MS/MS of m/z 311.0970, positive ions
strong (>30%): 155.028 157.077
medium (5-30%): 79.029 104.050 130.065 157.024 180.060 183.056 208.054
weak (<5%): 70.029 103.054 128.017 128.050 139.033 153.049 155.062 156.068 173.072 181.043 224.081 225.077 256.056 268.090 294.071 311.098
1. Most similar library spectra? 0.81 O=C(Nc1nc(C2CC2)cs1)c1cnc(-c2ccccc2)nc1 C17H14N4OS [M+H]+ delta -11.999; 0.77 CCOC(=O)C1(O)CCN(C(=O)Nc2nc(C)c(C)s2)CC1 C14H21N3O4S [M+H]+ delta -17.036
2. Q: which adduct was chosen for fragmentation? [M+H]+
3. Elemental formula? C16H14N4OS
4. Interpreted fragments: 183.056 C11H7N2O+; 157.077 C10H9N2+; 156.068 C10H8N2+; 155.028 C6H7N2OS+; 79.029 C4H3N2+
5. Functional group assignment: amide; benzene ring; thiazole; pyrimidine
6. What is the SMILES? CCc1csc(NC(=O)c2cnc(-c3ccccc3)nc2)n1
7. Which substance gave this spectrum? N-(4-ethyl-1,3-thiazol-2-yl)-2-phenylpyrimidine-5-carboxamide
8. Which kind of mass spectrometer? Bruker timsTOF Pro 2
9. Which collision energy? 40 eV
10. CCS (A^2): 175.6
